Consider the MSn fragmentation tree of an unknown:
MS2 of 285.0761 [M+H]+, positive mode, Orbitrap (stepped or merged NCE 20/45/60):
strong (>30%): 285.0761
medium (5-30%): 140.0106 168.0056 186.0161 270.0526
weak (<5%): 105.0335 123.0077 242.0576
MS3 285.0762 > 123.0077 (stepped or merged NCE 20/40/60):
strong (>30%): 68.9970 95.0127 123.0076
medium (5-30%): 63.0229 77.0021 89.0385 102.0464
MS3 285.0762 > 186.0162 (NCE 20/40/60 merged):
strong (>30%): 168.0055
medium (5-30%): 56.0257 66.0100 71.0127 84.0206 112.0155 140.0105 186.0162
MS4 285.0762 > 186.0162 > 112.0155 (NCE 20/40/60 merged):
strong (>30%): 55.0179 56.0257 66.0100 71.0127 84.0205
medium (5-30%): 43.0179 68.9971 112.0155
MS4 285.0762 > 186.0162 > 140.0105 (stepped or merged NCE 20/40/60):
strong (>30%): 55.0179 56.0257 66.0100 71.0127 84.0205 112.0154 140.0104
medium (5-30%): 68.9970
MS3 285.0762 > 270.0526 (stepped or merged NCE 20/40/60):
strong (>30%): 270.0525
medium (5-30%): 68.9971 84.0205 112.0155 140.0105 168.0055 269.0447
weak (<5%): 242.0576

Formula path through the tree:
C16H13O5+ -(CH3)-> C15H10O5+
Provide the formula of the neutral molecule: C16H12O5. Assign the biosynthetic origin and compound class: Shikimates and Phenylpropanoids; Flavonoids. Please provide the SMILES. COc1cc2oc(-c3ccccc3)cc(=O)c2c(O)c1O. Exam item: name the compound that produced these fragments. Negletein. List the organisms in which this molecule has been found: Desmos cochinchinensis, Desmos dumosus, Desmos chinensis.
